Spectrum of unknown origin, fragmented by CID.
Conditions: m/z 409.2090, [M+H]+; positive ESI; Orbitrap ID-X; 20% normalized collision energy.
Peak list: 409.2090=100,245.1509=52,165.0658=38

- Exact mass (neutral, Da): 408.2022
- Assign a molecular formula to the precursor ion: C20H25N8O2+
- Product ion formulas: 245.1509 C12H17N6+, 165.0658 C8H9N2O2+
- Deduce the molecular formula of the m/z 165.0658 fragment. C8H9N2O2+
- Product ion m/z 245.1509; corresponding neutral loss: C8H8N2O2
- What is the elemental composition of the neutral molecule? C20H24N8O2
- What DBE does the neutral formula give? 13
- Functional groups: amide, pyrrolidine, imidazole, pyrimidine
- 2D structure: C1C2CN(C(=O)Cn3cnc(C)c(C)c3=O)CC2CN1c1ncnc2c1ncn2C
